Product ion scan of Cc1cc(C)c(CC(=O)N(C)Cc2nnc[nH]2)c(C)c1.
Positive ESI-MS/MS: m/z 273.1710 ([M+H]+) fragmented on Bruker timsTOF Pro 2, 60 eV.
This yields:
133.102 999 C10H13+
105.070 848 C8H9+
91.055 598 C7H7+
70.041 555 C2H4N3+
117.070 519 C9H9+
115.055 324 C9H7+
118.078 283 C9H10+
77.039 266 C6H5+
CCS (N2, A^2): 165.9
